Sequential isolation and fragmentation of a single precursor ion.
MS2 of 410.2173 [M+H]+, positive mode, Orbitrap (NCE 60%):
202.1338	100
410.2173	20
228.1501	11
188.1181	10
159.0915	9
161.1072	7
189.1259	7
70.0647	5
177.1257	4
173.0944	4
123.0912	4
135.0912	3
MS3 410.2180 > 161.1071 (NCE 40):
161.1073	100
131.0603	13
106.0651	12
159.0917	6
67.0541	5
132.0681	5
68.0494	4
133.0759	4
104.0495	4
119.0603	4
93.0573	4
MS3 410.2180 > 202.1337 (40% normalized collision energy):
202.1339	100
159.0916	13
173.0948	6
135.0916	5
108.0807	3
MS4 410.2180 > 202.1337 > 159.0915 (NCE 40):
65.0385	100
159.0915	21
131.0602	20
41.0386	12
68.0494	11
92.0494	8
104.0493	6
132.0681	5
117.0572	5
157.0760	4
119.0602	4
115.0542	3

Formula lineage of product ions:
C20H27F3N5O+ -(C10H14F3N3O)-> C10H13N2+
C20H27F3N5O+ -(C8H11F3N2O)-> C12H16N3+ -(C2H5N)-> C10H11N2+
formula: C20H26F3N5O
smiles: O=C1C(N2CCN(c3nc(C4CC4)nc4c3CCC4)CC2)CCN1CC(F)(F)F
